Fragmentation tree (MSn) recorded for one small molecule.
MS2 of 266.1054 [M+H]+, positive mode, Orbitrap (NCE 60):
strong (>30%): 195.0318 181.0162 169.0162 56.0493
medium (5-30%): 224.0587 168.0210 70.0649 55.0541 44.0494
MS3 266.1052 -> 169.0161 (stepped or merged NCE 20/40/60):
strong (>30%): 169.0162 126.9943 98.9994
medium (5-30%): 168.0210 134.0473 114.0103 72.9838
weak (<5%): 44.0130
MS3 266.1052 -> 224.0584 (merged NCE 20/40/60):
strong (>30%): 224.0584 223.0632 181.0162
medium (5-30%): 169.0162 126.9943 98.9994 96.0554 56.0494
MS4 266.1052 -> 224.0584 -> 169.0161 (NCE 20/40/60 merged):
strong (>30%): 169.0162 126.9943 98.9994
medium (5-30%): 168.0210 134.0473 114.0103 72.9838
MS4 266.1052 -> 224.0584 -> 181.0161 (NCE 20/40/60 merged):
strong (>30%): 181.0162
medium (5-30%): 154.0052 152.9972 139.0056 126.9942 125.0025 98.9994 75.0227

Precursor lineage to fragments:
C13H17ClN3O+ -(C6H11N)-> C7H6ClN2O+
C13H17ClN3O+ -(C3H6)-> C10H11ClN3O+ -(C3H5N)-> C7H6ClN2O+
C13H17ClN3O+ -(C3H6)-> C10H11ClN3O+ -(C2H5N)-> C8H6ClN2O+
Best-fit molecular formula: C13H16ClN3O
Annotation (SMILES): CC1CCN(c2nc3cc(Cl)ccc3o2)CCN1
